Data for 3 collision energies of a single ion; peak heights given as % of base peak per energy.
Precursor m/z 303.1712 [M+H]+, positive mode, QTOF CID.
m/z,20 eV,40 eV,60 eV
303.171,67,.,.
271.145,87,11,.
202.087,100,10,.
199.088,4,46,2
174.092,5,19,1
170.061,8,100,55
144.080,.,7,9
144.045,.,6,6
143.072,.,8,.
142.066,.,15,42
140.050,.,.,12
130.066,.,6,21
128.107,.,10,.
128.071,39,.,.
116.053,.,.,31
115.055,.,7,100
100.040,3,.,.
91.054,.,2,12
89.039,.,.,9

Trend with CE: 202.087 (C12H12NO2+) dominant early, 115.055 (C9H7+) dominant late.
1. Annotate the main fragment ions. 271.145 C16H19N2O2+; 202.087 C12H12NO2+; 199.088 C12H11N2O+; 174.092 C11H12NO+; 170.061 C11H8NO+; 142.066 C10H8N+; 140.050 C10H6N+; 130.066 C9H8N+
2. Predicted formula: C17H22N2O3
3. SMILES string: CCOC1CN(C(=O)c2cc3ccccc3n2CCOC)C1
